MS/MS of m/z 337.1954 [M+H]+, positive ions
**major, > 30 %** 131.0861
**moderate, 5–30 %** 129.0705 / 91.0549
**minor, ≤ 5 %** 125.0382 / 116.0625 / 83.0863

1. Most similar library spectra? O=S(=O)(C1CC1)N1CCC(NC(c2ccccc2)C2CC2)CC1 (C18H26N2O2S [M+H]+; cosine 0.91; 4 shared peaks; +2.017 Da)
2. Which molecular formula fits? C18H28N2O2S
3. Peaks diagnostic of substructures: 91.0549 = benzyl/tropylium
4. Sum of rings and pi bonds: 6
5. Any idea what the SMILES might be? CN(C1CCCCC1)S(=O)(=O)N(C)C1CCc2ccccc2C1
6. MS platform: Bruker timsTOF Pro 2
7. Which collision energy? 40 eV
8. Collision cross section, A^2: 172.6
